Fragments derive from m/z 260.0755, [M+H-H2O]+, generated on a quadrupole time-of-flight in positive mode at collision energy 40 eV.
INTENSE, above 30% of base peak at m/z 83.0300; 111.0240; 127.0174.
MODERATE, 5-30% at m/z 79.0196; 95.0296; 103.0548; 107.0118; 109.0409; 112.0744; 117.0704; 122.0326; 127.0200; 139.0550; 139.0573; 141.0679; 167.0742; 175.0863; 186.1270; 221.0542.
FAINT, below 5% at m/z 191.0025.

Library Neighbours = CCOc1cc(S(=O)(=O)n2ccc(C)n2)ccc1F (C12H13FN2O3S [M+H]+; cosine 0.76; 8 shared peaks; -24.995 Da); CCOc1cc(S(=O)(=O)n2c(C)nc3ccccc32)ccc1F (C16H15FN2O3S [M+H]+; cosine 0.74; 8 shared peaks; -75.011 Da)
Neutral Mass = 277.0784
Candidate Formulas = C11H16FNO4S (+1.4 ppm), C6H11F4N5O3 (-3.7 ppm), C8H14F3NO6 (+5.3 ppm), C14H15NO3S (+5.5 ppm), C11H11N5O4 (-8.4 ppm); 29 CHNOPSFCl formulas within 10 ppm
Formula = C11H16FNO4S
Groups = alcohol; sulfonamide; benzene ring; aryl fluoride
Smiles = CCOc1cc(S(=O)(=O)NCC(C)O)ccc1F
Name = 3-ethoxy-4-fluoro-N-(2-hydroxypropyl)benzene-1-sulfonamide
